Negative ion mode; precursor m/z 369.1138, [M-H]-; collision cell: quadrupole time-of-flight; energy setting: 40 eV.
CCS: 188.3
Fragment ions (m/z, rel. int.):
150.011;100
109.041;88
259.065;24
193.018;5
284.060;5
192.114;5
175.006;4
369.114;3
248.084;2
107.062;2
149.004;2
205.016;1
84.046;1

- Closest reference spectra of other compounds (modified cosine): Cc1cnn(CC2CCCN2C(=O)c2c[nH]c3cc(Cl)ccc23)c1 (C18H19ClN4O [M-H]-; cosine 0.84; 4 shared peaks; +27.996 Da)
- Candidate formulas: C8H22Cl2F2N8O2 (0.0 ppm), C11H21Cl2FN8O (+3.1 ppm), C19H19ClN4O2 (+3.8 ppm), C22H23FS2 (-3.9 ppm), C14H28ClN2O3PS (-9.7 ppm); 116 CHNOPSFCl formulas within 10 ppm
- Molecular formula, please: C19H19ClN4O2
- Assign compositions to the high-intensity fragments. 259.065 C14H12ClN2O-, 193.018 C9H6ClN2O-, 192.114 C10H14N3O-, 150.011 C8H5ClN-, 109.041 C5H5N2O-
- Assigned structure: O=C(c1[nH]c2ccccc2c1Cl)N1CCCC(c2noc(C3CC3)n2)C1
